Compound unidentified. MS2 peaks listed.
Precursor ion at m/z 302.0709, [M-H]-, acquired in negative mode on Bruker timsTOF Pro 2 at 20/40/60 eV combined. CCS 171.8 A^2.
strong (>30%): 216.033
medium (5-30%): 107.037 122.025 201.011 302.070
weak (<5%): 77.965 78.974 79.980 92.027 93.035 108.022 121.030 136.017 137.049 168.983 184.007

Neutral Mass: 303.0777
Precursor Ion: C12H16NO6S-
Fragments: 216.033 C8H10NO4S-, 201.011 C7H7NO4S-, 77.965 NO2S-
Formula: C12H17NO6S
Rdbe: 5
Groups: carboxylic acid; methoxy; sulfonamide; benzene ring
Smiles: COc1ccc(S(=O)(=O)NCC(C)C(=O)O)c(OC)c1
Name: 3-(2,4-dimethoxybenzenesulfonamido)-2-methylpropanoic acid
